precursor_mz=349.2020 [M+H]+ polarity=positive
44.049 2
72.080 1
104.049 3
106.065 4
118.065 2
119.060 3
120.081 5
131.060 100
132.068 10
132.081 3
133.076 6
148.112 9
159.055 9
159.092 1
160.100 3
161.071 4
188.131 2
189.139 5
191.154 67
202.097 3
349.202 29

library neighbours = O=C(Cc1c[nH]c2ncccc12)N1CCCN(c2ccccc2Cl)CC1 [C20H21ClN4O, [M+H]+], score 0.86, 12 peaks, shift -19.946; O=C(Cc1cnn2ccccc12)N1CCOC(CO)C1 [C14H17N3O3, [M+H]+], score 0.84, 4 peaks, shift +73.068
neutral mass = 348.1950
candidate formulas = C21H24N4O (-0.8 ppm), C14H21FN10 (+3.6 ppm), C18H25FN4O2 (-4.1 ppm), C9H27F2N8O2P (-4.4 ppm); 17 CHNOPSFCl formulas within 5 ppm
formula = C21H24N4O
precursor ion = C21H25N4O+
fragments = 191.154 C12H19N2+; 189.139 C12H17N2+; 159.055 C9H7N2O+; 148.112 C10H14N+; 133.076 C8H9N2+; 132.068 C8H8N2+; 131.060 C8H7N2+; 120.081 C8H10N+
smiles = C(C(=O)N1CCN(c2ccccc2)CC1CC)c1c[nH]c2ncccc12
instrument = Orbitrap ID-X
collision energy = NCE 20/30/60 merged
